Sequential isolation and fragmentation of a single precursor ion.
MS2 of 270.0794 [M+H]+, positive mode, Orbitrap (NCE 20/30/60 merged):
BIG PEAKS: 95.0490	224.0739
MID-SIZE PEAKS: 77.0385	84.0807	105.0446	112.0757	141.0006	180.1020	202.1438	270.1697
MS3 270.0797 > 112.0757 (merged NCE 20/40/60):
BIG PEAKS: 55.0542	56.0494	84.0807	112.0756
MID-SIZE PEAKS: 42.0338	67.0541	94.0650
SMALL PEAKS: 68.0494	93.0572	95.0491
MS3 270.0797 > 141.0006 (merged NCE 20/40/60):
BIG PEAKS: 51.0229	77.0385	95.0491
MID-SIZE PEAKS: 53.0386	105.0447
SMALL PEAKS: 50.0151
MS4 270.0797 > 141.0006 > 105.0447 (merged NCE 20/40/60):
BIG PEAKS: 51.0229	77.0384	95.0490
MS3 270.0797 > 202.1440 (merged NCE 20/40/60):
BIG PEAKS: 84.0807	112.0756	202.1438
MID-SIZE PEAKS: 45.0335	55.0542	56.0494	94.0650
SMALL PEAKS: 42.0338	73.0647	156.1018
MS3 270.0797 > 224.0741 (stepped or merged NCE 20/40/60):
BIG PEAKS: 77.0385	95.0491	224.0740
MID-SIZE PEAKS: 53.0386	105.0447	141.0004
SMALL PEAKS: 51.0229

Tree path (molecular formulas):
C12H16NO4S+ -(C6H6O3S)-> C6H10NO+
C12H16NO4S+ -(C6H11NO2)-> C6H5O2S+
C12H16NO4S+ -(CH2O2)-> C11H14NO2S+
Molecular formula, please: C12H15NO4S. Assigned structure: O=C(O)C1CCCCN1S(=O)(=O)c1ccccc1.
